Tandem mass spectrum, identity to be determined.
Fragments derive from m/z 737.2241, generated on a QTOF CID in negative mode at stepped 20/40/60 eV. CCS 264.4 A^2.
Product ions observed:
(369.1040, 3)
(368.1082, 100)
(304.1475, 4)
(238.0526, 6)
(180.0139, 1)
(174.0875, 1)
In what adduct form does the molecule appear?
[2M-H]-
Precursor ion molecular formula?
C38H37N6O6S2-
MolecularFormula:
C19H19N3O3S
Which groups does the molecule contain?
amide; aniline nitrogen; sulfonamide; benzene ring; indole
Compound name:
1-acetyl-N-(1H-indol-5-yl)-2-methyl-2,3-dihydro-1H-indole-5-sulfonamide
2D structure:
CC(=O)N1c2ccc(S(=O)(=O)Nc3ccc4[nH]ccc4c3)cc2CC1C
